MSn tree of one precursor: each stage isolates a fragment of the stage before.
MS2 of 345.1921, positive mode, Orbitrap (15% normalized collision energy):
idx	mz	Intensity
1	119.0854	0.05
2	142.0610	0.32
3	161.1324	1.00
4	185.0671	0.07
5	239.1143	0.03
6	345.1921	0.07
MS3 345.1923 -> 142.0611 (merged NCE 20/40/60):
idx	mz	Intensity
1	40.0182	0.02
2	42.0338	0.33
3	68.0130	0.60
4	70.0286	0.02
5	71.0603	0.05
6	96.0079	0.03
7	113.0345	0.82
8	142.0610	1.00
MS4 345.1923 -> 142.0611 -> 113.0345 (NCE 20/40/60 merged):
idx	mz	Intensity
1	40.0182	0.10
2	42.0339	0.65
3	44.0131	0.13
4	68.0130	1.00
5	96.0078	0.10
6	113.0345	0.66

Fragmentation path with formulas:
C18H25N4O3+ -(C13H17NO)-> C5H8N3O2+ -(CH3N)-> C4H5N2O2+
adduct	[M+H]+
formula	C18H24N4O3
smiles	CCc1ccc(C(NC(=O)N2CC3(C2)NC(=O)NC3=O)C(C)C)cc1
